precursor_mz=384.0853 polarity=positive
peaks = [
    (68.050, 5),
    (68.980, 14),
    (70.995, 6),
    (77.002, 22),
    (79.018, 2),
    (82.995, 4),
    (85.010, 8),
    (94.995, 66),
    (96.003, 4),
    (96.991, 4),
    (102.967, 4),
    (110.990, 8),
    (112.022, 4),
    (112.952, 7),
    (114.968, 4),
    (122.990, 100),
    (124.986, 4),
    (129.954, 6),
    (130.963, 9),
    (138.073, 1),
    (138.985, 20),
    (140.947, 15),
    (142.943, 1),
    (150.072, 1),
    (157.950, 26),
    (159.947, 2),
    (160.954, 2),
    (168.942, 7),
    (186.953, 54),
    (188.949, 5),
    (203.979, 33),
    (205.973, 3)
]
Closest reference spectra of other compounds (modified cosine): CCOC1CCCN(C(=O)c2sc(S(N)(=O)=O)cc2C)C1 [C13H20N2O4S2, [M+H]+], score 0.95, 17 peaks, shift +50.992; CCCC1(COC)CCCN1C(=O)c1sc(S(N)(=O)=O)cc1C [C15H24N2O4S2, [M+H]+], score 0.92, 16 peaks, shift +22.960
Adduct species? [M+H]+
Assigned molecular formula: C16H18FN3O3S2
Interpreted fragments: 203.979 C6H6NO3S2+; 186.953 C6H3O3S2+; 122.990 C6H3OS+; 112.952 C4HS2+; 94.995 C5H3S+
Proposed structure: Cc1cc(S(N)(=O)=O)sc1C(=O)N1CCN(c2ccccc2F)CC1
Name: 5-[4-(2-fluorophenyl)piperazine-1-carbonyl]-4-methylthiophene-2-sulfonamide
Which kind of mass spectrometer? Bruker timsTOF Pro 2
Which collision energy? 60 eV
CCS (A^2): 192.6
